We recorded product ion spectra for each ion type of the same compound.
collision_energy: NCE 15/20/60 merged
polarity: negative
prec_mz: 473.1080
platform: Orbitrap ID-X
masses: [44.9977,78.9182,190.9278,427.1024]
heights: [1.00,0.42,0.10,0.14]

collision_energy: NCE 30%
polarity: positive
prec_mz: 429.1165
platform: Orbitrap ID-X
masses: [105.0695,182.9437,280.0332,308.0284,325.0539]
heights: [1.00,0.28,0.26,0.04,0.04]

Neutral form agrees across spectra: 428.1098 from 473.1080 as [M+HCOO]-, 428.1092 from 429.1165 as [M+H]+.
Q: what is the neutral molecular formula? C22H25BrN2O2
Exercise: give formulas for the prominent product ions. from the [M+H]+ precursor, 325.0539 C14H18BrN2O2+, 308.0284 C14H15BrNO2+, 280.0332 C13H15BrNO+, 182.9437 C7H4BrO+, 105.0695 C8H9+
Give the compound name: 1-(2-bromobenzoyl)-3-methyl-N-[(2-methylphenyl)methyl]piperidine-3-carboxamide
Structure, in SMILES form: Cc1ccccc1CNC(=O)C1(C)CCCN(C(=O)c2ccccc2Br)C1
